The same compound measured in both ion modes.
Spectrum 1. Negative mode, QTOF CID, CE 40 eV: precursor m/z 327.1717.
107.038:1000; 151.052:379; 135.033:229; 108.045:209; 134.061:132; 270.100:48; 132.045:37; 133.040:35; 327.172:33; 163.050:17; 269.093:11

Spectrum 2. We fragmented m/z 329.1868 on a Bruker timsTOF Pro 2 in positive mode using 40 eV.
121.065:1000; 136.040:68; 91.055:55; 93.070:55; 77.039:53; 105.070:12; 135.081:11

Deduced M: 328.1790 from 327.1717 as [M-H]-, 328.1795 from 329.1868 as [M+H]+.
- Deduce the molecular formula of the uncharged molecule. C19H24N2O3
- Top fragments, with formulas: from the [M+H]+ precursor, 136.040 C7H6NO2+, 121.065 C8H9O+, 93.070 C7H9+, 91.055 C7H7+, 77.039 C6H5+
- Report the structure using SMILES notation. CCC(C)Oc1cc(C)ccc1CNC(=O)c1c[nH]c(C)cc1=O
- So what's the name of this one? N-{[2-(butan-2-yloxy)-4-methylphenyl]methyl}-6-methyl-4-oxo-1,4-dihydropyridine-3-carboxamide
